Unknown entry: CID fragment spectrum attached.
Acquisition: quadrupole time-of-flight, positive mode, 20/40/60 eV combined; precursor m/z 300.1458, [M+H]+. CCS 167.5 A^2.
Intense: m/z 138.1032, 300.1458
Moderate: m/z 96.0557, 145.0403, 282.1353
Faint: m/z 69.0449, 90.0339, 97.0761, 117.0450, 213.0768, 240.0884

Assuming [M+H]+, what neutral mass results? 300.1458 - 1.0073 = 299.1385 Da.
Searched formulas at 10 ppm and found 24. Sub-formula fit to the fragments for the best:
C15H17N5O2 +1.0 ppm, 100%
C10H18ClN9 +3.9 ppm, 93%
C13H16F3N5 +9.2 ppm, 94%
Peak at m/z 282.1353: consistent with C15H16N5O+ from C15H17N5O2, impossible for C13H16F3N5.
Consensus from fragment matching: C15H17N5O2 (+1.0 ppm error, RDBE 10).
Consistent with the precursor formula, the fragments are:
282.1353 C15H16N5O+, loss of water (H2O)
240.0884 C12H10N5O+, loss of C3H8O
145.0403 C8H5N2O+, loss of C7H13N3O
138.1032 C7H12N3+, loss of C8H6N2O2
117.0450 C7H5N2+, loss of C8H13N3O2
96.0557 C4H6N3+, loss of C11H12N2O2
These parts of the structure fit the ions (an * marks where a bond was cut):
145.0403 *C(=O)c1cccc2cn[nH]c12
138.1032 *Cc1nnc(C)n1CCC
117.0450 *c1cccc2cn[nH]c12
The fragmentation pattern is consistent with CCCn1c(C)nnc1COC(=O)c1cccc2cn[nH]c12, formula C15H17N5O2.
